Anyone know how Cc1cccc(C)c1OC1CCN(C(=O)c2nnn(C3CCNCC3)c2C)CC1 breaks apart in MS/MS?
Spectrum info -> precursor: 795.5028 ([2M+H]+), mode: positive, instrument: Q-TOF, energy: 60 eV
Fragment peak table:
strong (>30%): 82.0655 [C5H8N+] 84.0814 [C5H10N+] 165.1031 193.1091 [C9H13N4O+] 204.1023 [C12H14NO2+] 315.1821 [C17H23N4O2+] 370.2495 398.2558 [C22H32N5O2+]
